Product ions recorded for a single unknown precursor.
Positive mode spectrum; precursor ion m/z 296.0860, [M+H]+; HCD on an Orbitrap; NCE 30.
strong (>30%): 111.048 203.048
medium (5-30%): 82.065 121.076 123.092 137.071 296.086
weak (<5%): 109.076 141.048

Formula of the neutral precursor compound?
C13H14FN3O2S
Which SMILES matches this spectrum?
O=S(=O)(Nc1ccc(F)cc1)c1cn2c(n1)CCCC2
